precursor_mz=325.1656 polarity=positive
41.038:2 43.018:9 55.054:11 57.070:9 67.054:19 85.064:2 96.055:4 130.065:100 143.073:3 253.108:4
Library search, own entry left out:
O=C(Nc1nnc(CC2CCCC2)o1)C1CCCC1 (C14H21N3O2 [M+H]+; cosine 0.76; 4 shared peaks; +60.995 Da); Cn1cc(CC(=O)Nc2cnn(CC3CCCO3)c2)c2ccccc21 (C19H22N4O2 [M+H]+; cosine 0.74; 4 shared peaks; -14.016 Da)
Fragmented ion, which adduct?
[M+H]+
neutral_monoisotopic_mass:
324.1586
What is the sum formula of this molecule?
C18H20N4O2
Count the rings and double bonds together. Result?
11
Annotation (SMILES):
C(=O)(Cn1ccc2ccccc21)Nc1cnn(C2CCOCC2)c1
Instrument:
Orbitrap ID-X
Energy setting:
NCE 60
